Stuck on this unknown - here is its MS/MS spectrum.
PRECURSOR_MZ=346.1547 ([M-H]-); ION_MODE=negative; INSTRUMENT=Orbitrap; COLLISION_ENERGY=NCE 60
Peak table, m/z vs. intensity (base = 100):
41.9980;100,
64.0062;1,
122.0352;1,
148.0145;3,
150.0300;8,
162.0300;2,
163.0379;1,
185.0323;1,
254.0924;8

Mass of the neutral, [M-H]- basis: 346.1547 + 1.0073 = 347.1620 Da
Q: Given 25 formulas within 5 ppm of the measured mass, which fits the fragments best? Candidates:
C11H19F2N9O2 -2.9 ppm, 99%
C21H21N3O2 -4.0 ppm, 99%
C13H22FN5O5 +4.3 ppm, 96%
C12H23FN7O2P -4.4 ppm, 99%
C13H23ClFN7O -4.9 ppm, 99%
Parsimony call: C21H21N3O2 (-4.0 ppm, RDBE 13) beats C11H19F2N9O2, which covers the fragments equally but needs more heteroatom kinds.
Product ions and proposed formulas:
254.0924 C14H12N3O2-, loss of toluene (C7H8)
150.0300 C6H4N3O2-, loss of C15H16
148.0145 C6H2N3O2-, loss of C15H18
41.9980 CNO-, loss of C20H20N2O; cyanate
Give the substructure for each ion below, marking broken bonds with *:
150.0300 *C1NC(=O)NC2=C1C(=O)N(*)C2
148.0145 *C1NC(=O)NC2=C1C(=O)N(*)C2
Candidate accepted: Cc1ccccc1C1NC(=O)NC2=C1C(=O)N(CCc1ccccc1)C2, C21H21N3O2.
